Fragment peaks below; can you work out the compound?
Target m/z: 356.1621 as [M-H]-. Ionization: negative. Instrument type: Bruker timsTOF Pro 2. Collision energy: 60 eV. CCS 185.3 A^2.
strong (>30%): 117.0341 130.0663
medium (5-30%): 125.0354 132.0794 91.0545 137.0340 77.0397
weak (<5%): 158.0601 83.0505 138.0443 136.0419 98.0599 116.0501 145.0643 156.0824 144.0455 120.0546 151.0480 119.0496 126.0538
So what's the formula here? C19H23N3O4
Functional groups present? amide; benzene ring; morpholine; pyrimidine
Enter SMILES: Cc1[nH]c(=O)[nH]c(=O)c1CCC(=O)N1CC(C)OCC1c1ccccc1
